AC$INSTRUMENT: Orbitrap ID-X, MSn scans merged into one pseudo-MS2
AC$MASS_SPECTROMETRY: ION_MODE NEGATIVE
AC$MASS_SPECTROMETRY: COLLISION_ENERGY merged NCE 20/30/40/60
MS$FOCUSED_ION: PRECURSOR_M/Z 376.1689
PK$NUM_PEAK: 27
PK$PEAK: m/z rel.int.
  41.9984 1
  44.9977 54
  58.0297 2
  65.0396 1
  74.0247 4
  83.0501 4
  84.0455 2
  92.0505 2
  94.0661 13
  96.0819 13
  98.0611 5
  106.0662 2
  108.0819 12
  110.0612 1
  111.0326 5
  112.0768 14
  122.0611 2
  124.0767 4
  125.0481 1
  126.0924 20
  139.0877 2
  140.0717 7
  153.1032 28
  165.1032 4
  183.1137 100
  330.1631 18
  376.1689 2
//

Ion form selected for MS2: [M+HCOO]-. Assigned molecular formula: C15H23F2N3O3. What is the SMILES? CNC(=O)C12CCOCC1CN(C(=O)NC1CCC(F)(F)C1)C2. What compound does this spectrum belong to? rac-(3aR,7aR)-N2-(3,3-difluorocyclopentyl)-N7a-methyl-octahydropyrano[3,4-c]pyrrole-2,7a-dicarboxamide.
